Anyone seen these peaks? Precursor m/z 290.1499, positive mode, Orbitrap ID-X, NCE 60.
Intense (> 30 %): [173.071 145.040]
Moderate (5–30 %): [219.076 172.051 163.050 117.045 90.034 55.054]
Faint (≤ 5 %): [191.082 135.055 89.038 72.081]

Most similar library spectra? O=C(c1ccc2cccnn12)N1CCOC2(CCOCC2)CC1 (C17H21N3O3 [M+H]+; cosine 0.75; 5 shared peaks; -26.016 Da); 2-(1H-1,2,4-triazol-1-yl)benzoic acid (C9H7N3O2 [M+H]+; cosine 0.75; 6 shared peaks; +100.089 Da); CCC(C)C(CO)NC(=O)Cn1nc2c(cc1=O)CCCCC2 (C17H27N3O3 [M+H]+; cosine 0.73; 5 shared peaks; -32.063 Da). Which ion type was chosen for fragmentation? [M+H]+. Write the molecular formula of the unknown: C15H19N3O3. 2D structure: CCn1nc(C(=O)NC(C)(C)CO)c(=O)c2ccccc21. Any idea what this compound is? 1-ethyl-N-(1-hydroxy-2-methylpropan-2-yl)-4-oxo-1,4-dihydrocinnoline-3-carboxamide.
